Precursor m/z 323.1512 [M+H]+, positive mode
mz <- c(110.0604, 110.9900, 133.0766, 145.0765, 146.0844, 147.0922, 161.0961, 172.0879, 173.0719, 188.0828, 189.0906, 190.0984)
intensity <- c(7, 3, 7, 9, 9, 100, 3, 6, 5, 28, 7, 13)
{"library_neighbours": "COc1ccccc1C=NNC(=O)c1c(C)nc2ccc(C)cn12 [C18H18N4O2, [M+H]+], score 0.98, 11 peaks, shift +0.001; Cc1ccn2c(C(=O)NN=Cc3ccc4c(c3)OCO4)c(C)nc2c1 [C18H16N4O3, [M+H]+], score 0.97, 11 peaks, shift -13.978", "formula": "C18H18N4O2", "fragments": "173.0719 C10H9N2O+; 145.0765 C9H9N2+; 133.0766 C8H9N2+; 110.0604 C6H8NO+", "name": "3-[1-(ISOQUINOLINE-1-CARBONYL)PIPERIDIN-4-YL]-1,2-OXAZOL-5-AMINE", "smiles": "Nc1cc(C2CCN(C(=O)c3nccc4ccccc34)CC2)no1", "instrument": "Orbitrap ID-X", "collision_energy": "NCE 45"}
